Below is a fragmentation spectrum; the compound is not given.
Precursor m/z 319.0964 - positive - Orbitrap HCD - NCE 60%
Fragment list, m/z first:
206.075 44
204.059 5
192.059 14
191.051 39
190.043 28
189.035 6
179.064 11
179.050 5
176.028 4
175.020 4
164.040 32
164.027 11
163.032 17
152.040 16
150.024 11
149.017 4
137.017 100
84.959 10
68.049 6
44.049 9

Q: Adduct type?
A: [M+H]+
Q: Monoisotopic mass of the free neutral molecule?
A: 318.0899
Q: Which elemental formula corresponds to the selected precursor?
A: C13H15N6O2S+
Q: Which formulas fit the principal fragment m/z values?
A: 206.075 C10H12N3S+, 191.051 C9H9N3S+, 137.017 C6H5N2S+
Q: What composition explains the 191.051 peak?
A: C9H9N3S+
Q: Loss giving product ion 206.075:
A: C3H3N3O2
Q: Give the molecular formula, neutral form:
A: C13H14N6O2S
Q: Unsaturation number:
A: 10
Q: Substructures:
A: carboxylic acid, aniline nitrogen, thiophene, pyrimidine
Q: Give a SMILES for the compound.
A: n1nc(C(=O)O)cn1CCNc1ncnc2sc(CC)cc12
